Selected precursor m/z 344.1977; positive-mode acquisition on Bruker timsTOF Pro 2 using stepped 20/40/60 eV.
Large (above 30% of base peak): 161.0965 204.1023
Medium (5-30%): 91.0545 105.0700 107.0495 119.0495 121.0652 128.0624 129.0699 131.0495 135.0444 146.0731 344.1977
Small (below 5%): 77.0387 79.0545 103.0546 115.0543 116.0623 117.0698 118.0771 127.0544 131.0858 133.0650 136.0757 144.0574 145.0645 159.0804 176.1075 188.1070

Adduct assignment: [M+H]+. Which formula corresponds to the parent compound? C19H25N3O3. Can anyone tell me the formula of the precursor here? C19H26N3O3+. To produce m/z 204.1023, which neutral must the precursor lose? C7H12N2O. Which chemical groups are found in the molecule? methoxy; urea; benzene ring; pyrrolidine. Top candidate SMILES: COc1ccc(C2CCN(C(=O)Nc3c(C)noc3C(C)C)C2)cc1.
